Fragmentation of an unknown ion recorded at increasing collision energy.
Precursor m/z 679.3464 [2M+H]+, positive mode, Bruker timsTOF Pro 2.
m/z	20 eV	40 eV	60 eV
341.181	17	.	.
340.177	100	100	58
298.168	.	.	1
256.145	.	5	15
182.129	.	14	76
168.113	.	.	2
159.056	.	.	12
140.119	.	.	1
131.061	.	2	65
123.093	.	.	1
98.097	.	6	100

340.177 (C18H22N5O2+) dominates at low energy and 98.097 (C6H12N+) at high energy.
Formula: C18H21N5O2
Smiles: Cc1nc(C2CCCCCN2C(=O)Cc2c[nH]c3ncccc23)no1
